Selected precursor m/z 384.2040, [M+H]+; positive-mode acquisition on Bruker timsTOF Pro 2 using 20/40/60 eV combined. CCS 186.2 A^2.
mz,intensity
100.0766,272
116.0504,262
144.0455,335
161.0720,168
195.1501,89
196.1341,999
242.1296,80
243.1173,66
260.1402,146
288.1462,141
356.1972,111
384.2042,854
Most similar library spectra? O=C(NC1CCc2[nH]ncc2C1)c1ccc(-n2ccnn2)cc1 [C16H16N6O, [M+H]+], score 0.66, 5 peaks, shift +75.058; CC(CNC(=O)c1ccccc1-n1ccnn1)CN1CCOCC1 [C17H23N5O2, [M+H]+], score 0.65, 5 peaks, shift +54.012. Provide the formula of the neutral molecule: C20H25N5O3. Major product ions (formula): 196.1341 C11H18NO2+; 144.0455 C9H6NO+; 100.0766 C5H10NO+. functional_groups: amide; benzene ring; morpholine. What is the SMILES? C=C(C)CCC(=O)N1CCOCC1CNC(=O)c1ccccc1-n1ccnn1.
